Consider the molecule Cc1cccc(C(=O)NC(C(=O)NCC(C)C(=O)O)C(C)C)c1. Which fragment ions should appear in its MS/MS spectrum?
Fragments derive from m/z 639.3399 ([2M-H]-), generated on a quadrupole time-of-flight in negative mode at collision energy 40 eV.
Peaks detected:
above 30% of base peak: m/z 319.167
5-30%: m/z 233.130
below 5%: m/z 102.057
CCS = 248.2
